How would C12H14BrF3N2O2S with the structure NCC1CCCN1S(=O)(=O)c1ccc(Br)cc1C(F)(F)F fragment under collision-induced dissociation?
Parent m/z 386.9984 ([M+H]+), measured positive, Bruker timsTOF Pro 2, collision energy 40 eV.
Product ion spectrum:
{"peaks": [[222.937, 100, "C7H3BrF3+"], [286.899, 89, "C7H3BrF3O2S+"], [295.920, 53, "C8H5BrF2NO2S+"], [219.934, 50], [369.972, 34, "C12H12BrF3NO2S+"], [84.082, 11, "C5H10N+"], [212.957, 10], [315.925, 7, "C8H6BrF3NO2S+"], [83.074, 6, "C5H9N+"], [191.939, 4], [349.968, 3, "C12H11BrF2NO2S+"]]}
CCS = 171.6
